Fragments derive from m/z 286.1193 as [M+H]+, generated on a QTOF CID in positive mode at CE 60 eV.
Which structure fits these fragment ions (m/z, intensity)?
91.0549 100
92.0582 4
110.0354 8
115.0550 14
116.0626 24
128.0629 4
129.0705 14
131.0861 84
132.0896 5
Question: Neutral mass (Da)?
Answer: 285.1113
Question: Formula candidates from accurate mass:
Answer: C15H15N3O3 (+2.4 ppm), C10H16ClN7O (+5.4 ppm), C9H17F2N3O5 (-5.6 ppm), C12H19N3O3S (-9.4 ppm); 28 CHNOPSFCl formulas within 10 ppm
Question: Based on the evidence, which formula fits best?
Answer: C15H15N3O3
Question: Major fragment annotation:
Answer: 131.0861 C10H11+; 116.0626 C9H8+; 91.0549 C7H7+
Question: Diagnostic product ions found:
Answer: 91.0549 = benzyl/tropylium
Question: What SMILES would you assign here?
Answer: CC1(C(=O)Nc2cc(C(=O)O)[nH]n2)CCc2ccccc21
Question: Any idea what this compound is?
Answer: 3-(1-methyl-2,3-dihydro-1H-indene-1-amido)-1H-pyrazole-5-carboxylic acid
